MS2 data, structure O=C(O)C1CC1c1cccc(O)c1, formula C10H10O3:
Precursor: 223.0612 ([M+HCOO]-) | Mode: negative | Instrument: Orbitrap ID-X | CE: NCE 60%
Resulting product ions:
**INTENSE [>30%]** 44.998 [CHO2-], 133.065 [C9H9O-]
**MODERATE [5-30%]** 65.039 [C5H5-], 92.026 [C6H4O-], 106.042 [C7H6O-], 107.050 [C7H7O-], 108.021, 131.050 [C9H7O-]
**FAINT [<5%]** 117.034 [C8H5O-], 121.029, 130.042 [C9H6O-], 132.057 [C9H8O-]
